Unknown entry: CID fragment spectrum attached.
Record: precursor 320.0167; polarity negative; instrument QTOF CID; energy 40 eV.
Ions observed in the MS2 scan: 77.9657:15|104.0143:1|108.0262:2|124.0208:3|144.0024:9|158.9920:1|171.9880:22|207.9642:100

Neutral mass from [M-H]-: 320.0167 + 1.0073 = 321.0240 Da.
Mass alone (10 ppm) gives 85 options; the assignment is C12H13ClFNO4S, error +0.6 ppm, RDBE 6.
Working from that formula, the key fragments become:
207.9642 C6H4ClFNO2S-, loss of C6H8O2
171.9880 C6H3FNO2S-, loss of C6H9ClO2
77.9657 NO2S-, loss of C12H12ClFO2
Substructure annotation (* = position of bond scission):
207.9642 *NS(=O)(=O)c1ccc(F)cc1Cl
171.9880 *NS(=O)(=O)c1ccc(F)cc1*
77.9657 *NS(*)(=O)=O
These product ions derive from O=C(O)C1CCC(NS(=O)(=O)c2ccc(F)cc2Cl)C1, molecular formula C12H13ClFNO4S.
